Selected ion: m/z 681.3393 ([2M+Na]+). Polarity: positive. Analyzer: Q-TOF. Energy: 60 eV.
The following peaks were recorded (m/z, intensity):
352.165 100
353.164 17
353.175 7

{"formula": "C18H23N3O3", "precursor_ion": "C36H46N6NaO6+"}
